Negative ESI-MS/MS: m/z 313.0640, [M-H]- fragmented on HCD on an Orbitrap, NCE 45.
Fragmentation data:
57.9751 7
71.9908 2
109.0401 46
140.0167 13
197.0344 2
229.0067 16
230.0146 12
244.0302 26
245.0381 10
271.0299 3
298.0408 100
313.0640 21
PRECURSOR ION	C16H13N2O3S-
NEUTRAL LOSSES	CH3 (a methyl radical) to 298.0408
FORMULA	C16H14N2O3S
SMILES	COc1ccc2oc(-c3csc(NC(=O)C4CC4)n3)cc2c1
